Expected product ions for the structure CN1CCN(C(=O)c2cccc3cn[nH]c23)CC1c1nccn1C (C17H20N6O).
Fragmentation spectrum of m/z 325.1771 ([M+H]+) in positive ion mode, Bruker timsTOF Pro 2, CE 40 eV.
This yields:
83.0602:18[C4H7N2+] 97.0766:2[C5H9N2+] 98.0838:11[C5H10N2+] 117.0453:5[C7H5N2+] 145.0401:100[C8H5N2O+] 243.1250:12[C13H15N4O+]
Ion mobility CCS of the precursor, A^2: 174.8
